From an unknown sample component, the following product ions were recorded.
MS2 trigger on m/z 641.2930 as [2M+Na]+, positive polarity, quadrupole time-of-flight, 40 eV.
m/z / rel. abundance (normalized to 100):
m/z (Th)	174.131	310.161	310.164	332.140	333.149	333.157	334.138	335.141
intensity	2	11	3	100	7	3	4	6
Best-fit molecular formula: C15H23N3O2S
Structure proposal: CC#CCCn1nc(C)c(S(=O)(=O)N2CCCCC2)c1C
